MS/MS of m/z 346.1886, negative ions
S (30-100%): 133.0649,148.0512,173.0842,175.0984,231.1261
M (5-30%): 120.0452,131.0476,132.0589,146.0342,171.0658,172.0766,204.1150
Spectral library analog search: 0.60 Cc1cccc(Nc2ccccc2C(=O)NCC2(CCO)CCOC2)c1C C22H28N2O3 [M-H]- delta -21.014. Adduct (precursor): [M-H]-. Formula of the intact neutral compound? C17H25N5O3. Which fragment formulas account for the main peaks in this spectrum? 231.1261 C12H15N4O-, 204.1150 C11H14N3O-, 175.0984 C9H11N4-, 173.0842 C9H9N4-, 171.0658 C9H7N4-, 148.0512 C7H6N3O-, 146.0342 C7H4N3O-. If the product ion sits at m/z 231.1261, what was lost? C5H9NO2. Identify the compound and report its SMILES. C=CC(C)ONC(=O)N1CCc2nnc(N3CCCOCC3)cc2C1. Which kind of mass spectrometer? Bruker timsTOF Pro 2. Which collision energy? 40 eV. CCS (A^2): 195.3.
